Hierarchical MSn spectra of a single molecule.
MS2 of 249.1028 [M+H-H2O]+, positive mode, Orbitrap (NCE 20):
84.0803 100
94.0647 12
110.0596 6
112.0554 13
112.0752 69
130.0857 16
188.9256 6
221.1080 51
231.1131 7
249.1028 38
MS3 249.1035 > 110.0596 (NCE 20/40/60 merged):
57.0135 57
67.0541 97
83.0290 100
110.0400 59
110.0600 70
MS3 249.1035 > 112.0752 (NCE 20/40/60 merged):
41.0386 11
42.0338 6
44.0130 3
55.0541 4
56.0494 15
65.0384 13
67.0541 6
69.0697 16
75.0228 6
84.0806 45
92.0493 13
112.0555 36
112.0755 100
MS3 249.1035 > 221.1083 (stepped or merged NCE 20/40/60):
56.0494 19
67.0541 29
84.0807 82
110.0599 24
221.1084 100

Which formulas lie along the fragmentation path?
C13H14FN2O2+ -(C7H6FNO)-> C6H8NO+
C13H14FN2O2+ -(C7H4FNO)-> C6H10NO+
C13H14FN2O2+ -(CO)-> C12H14FN2O+
Formula	C13H15FN2O3
Smiles	O=C(O)C1CCCN(C(=O)Nc2ccccc2F)C1
